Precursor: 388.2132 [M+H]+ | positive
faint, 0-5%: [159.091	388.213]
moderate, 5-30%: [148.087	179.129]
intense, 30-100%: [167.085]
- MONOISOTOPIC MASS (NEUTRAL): 387.2059
- What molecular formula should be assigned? C23H25N5O
- Output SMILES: Cc1ccc(N2CC(N(C)C(=O)NC(c3ccccc3)c3ccccc3)C2)nn1
- Instrument: Orbitrap ID-X
- CE: NCE 30%
